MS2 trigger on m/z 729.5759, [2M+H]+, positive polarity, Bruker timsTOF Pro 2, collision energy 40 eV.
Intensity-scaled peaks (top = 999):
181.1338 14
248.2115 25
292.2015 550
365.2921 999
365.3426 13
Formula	C20H36N4O2
Precursor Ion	C40H73N8O4+
Smiles	CCN(CC)C(=O)N1CCC(C(=O)N2CCC3(CCNCC3)CC2)CC1
